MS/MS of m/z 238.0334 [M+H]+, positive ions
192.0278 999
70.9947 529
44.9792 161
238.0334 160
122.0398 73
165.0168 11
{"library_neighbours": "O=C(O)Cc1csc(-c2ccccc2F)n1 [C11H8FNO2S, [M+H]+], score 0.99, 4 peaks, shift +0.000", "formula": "C11H8FNO2S", "smiles": "O=C(O)Cc1csc(-c2ccc(F)cc2)n1", "instrument": "Orbitrap ID-X", "collision_energy": "merged NCE 20/30/60"}
